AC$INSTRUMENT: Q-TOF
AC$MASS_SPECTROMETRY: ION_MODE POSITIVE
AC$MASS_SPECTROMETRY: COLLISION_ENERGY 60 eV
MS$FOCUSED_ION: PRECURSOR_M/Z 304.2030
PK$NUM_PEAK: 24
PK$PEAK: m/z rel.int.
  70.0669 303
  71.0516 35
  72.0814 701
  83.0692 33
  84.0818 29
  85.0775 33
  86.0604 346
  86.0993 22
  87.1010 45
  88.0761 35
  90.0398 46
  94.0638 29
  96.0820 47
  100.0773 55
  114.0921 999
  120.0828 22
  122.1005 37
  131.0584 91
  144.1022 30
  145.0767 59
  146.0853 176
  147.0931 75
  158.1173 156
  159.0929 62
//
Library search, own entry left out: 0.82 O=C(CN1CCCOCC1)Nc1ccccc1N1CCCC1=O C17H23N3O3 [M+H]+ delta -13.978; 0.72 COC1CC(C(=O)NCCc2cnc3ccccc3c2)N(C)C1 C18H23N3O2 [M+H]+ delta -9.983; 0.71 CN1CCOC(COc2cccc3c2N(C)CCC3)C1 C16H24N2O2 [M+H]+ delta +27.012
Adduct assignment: [M+H]+
Candidate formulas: C16H30ClNO2 (-2.6 ppm), C17H25N3O2 (+3.5 ppm), C14H29N3O2S (-7.7 ppm), C14H26F5N (-9.3 ppm), C22H25N (-9.8 ppm); 12 CHNOPSFCl formulas within 10 ppm
What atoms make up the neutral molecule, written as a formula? C17H25N3O2
RDBE: 7
Any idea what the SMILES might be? c1(C)cc2ncn(CC(O)CN3CCCOCC3)c2cc1C
